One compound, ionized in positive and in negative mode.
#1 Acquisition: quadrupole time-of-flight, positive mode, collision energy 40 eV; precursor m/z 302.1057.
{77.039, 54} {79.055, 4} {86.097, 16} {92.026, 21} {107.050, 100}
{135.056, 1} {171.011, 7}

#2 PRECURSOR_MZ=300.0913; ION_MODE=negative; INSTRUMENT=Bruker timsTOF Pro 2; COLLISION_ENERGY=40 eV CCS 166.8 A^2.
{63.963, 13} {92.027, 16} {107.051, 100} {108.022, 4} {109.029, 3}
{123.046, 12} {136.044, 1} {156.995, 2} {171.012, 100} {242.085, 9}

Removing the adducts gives 301.0984 from 302.1057 as [M+H]+; 301.0986 from 300.0913 as [M-H]-.
FORMULA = C13H19NO5S
FRAGMENTS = from the [M-H]- precursor, 242.085 C11H16NO3S-; 171.012 C7H7O3S-; 107.051 C7H7O-; 92.027 C6H4O-; 63.963 O2S-
SMILES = COc1cccc(S(=O)(=O)N(CC(=O)O)CC(C)C)c1
